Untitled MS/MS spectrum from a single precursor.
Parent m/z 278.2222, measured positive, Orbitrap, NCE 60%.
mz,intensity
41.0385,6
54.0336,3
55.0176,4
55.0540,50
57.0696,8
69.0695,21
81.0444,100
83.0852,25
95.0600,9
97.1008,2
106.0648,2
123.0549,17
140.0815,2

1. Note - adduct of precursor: [M+H]+
2. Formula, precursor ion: C16H28N3O+
3. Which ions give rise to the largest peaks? 123.0549 C6H7N2O+; 95.0600 C5H7N2+; 83.0852 C6H11+; 81.0444 C4H5N2+; 69.0695 C5H9+; 57.0696 C4H9+; 55.0540 C4H7+; 41.0385 C3H5+
4. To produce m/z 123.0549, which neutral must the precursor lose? C10H21N
5. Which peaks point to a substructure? 57.0696 = butyl cation
6. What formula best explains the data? C16H27N3O
7. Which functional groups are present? amide, pyrazole
8. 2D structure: CC1(C)CC(NC(=O)CCc2cn[nH]c2)CC(C)(C)C1
9. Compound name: 3-(1H-PYRAZOL-4-YL)-N-(3,3,5,5-TETRAMETHYLCYCLOHEXYL)PROPANAMIDE
